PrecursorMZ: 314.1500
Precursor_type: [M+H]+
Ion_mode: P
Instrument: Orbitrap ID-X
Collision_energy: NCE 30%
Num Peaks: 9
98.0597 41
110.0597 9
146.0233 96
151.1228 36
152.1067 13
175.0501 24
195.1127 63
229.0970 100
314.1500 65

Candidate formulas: C8H21FN7O3P (-0.1 ppm), C17H19N3O3 (+0.3 ppm), C15H21F2N3S (+1.0 ppm), C11H25Cl2N5O (-2.8 ppm); 17 CHNOPSFCl formulas within 5 ppm
What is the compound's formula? C17H19N3O3
Fragment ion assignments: 229.0970 C13H13N2O2+; 195.1127 C10H15N2O2+; 175.0501 C9H7N2O2+; 152.1067 C9H14NO+; 151.1228 C9H15N2+; 146.0233 C8H4NO2+; 110.0597 C6H8NO+; 98.0597 C5H8NO+
Calc. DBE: 10
What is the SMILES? C(=O)(c1cc2ncccc2o1)N1CCCC(N2CCCC2=O)C1
